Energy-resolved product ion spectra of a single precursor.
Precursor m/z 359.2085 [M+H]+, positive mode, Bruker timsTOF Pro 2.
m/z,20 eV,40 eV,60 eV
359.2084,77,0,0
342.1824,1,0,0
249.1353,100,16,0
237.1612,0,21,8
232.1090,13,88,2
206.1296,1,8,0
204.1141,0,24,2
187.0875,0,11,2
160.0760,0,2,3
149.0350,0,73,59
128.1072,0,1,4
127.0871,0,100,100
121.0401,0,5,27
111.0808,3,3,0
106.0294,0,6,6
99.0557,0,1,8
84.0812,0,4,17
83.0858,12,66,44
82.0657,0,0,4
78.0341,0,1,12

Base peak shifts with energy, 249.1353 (C12H17N4O2+) first, then 127.0871 (C6H11N2O+) at the top of the ramp.
fragments: 249.1353 C12H17N4O2+; 237.1612 C13H21N2O2+; 232.1090 C12H14N3O2+; 204.1141 C11H14N3O+; 187.0875 C11H11N2O+; 149.0350 C7H5N2O2+; 127.0871 C6H11N2O+; 121.0401 C6H5N2O+
formula: C19H26N4O3
smiles: NC(=O)c1ccc(C(=O)N2CCC(NC(=O)C3CCCCC3)CC2)cn1
name: 5-(4-cyclohexaneamidopiperidine-1-carbonyl)pyridine-2-carboxamide
